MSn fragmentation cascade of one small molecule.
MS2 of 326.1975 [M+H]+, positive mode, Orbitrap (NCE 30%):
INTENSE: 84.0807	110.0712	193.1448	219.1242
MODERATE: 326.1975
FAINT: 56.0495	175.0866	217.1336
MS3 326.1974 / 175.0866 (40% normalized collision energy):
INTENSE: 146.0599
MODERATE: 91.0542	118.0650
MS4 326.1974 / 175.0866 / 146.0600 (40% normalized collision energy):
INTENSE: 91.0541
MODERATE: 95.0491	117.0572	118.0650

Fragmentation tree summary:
C18H24N5O+, minus C8H13N3 gives C10H11N2O+, minus CH3N gives C9H8NO+
Determine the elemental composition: C18H23N5O. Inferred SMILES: Cc1ccccc1NC(=O)N1CCC(N(C)c2ccncn2)CC1.
